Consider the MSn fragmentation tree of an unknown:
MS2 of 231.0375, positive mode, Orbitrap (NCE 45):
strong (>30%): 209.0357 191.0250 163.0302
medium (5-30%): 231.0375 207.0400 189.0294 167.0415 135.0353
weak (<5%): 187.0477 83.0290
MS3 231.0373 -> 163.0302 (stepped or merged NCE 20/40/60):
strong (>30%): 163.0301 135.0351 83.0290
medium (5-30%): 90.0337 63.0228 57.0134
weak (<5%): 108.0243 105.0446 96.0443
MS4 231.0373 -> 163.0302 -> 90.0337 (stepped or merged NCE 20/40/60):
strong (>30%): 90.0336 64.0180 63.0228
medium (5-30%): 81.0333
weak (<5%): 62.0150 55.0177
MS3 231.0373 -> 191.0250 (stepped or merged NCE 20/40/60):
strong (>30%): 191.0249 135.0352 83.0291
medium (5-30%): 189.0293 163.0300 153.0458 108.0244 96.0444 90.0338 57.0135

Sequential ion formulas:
C9H6F3N2O2+ -(CH2F2O)-> C8H4FN2O+
C9H6F3N2O2+ -(F2H2)-> C9H4FN2O2+
1. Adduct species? [M+H]+
2. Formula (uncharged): C9H5F3N2O2
3. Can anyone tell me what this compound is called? 2-(trifluoromethyl)imidazo[1,2-a]pyridine-3-carboxylic acid
4. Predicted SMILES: O=C(O)c1c(C(F)(F)F)nc2ccccn12
